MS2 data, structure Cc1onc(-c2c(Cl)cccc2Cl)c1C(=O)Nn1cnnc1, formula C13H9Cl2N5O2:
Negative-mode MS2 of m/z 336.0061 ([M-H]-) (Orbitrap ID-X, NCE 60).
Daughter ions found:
68.0248:100[C2H2N3-] 203.0009:15[C10H4ClN2O-] 167.0245:8 195.0190:6[C11H3N2O2-] 115.0296:6 191.0009:6 175.9899:5[C9H3ClNO-] 139.0297:4 175.0059:4 141.0214:3 196.0270:3 189.9934:3 65.9980:3 232.0038:2 113.0265:2 41.9981:2[CNO-] 230.9961:2[C11H4ClN2O2-] 168.0322:2
